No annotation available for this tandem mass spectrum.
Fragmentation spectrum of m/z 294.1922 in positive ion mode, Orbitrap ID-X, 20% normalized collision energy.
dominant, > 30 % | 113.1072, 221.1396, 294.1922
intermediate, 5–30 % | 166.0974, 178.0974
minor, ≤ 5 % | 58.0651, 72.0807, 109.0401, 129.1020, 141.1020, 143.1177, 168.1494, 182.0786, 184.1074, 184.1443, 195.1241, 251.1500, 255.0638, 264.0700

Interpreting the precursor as [M+H]+ gives M = 294.1922 - 1.0073, i.e. 293.1849 Da.
Candidates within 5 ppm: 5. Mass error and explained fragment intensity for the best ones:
C14H31NOS2 +0.7 ppm, 51%
C14H23N5O2 -0.9 ppm, 98%
C9H24ClN9 +2.1 ppm, 95%
C13H27NO6 +3.7 ppm, 2%
C11H24FN5O3 -4.8 ppm, 26%
Unlike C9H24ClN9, C14H23N5O2 can explain m/z 143.1177, namely as C7H15N2O+.
Given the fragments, C14H23N5O2 is the most plausible formula (-0.9 ppm; RDBE 6).
Product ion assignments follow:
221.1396 C11H17N4O+, loss of C3H7NO
178.0974 C9H12N3O+, loss of C5H12N2O
166.0974 C8H12N3O+, loss of C6H12N2O
143.1177 C7H15N2O+, loss of C7H9N3O
113.1072 C6H13N2+, loss of C8H11N3O2
Q: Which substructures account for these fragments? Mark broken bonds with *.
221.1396 *CN1CCCN(C(=O)c2ccnn2C)CC1
113.1072 *CN1CCCN(*)CC1
Formula C14H23N5O2 - structure c1cc(C(=O)N2CCCN(CC(=O)NCC)CC2)n(C)n1.
